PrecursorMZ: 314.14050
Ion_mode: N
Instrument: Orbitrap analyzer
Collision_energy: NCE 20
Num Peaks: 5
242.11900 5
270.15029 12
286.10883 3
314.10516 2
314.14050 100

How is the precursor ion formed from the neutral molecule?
[M-H]-
Neutral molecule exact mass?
315.1471
Molecular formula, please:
C18H21NO4
Connectivity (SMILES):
c1ccccc1-c1c(O)c(C(=O)OCC)c(C)n(CCC)c1=O
